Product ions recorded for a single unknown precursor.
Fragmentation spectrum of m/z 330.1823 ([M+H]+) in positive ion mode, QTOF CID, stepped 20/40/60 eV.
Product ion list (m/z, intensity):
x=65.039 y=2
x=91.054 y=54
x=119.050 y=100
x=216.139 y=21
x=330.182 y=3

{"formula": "C18H23N3O3", "smiles": "n1oc(COC)nc1C1CCCCCN1C(=O)c1cccc(C)c1"}
